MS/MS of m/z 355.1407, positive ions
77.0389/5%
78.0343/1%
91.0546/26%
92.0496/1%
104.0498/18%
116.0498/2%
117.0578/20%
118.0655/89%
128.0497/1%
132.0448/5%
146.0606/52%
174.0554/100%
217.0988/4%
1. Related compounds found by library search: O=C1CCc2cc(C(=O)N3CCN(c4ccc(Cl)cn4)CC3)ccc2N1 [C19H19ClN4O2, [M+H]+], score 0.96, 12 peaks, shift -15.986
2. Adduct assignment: [M+H]+
3. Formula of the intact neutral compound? C18H18N4O4
4. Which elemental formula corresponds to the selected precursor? C18H19N4O4+
5. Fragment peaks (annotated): 174.0554 C10H8NO2+, 146.0606 C9H8NO+, 118.0655 C8H8N+, 117.0578 C8H7N+, 91.0546 C7H7+
6. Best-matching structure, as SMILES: O=C1CCc2cc(C(=O)NCCNc3ccccc3[N+](=O)[O-])ccc2N1
7. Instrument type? Bruker timsTOF Pro 2
8. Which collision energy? 60 eV
9. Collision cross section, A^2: 190.9
